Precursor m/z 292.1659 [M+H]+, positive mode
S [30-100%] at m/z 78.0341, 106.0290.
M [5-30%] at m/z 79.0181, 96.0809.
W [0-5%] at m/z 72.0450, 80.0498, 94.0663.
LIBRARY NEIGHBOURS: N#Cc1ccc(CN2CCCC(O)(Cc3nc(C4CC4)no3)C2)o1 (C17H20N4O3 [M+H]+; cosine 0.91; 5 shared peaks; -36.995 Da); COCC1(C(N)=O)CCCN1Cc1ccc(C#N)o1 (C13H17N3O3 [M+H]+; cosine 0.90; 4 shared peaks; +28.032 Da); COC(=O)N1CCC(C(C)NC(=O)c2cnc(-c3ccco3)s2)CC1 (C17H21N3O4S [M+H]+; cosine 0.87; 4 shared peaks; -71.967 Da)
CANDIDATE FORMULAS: C15H21N3O3 (+1.1 ppm), C10H21F4N3O2 (+5.6 ppm), C8H18FN9O2 (+6.4 ppm), C15H21F4N (-8.2 ppm); 14 CHNOPSFCl formulas within 10 ppm
FORMULA: C15H21N3O3
GROUPS: amide, alcohol, tertiary amine, nitrile, piperidine, furan
SMILES: CN(C)C(=O)CC1(O)CCCN(Cc2ccc(C#N)o2)C1
NAME: 2-{1-[(5-cyanofuran-2-yl)methyl]-3-hydroxypiperidin-3-yl}-N,N-dimethylacetamide
INSTRUMENT: Bruker timsTOF Pro 2
COLLISION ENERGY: 60 eV
CCS: 169.3
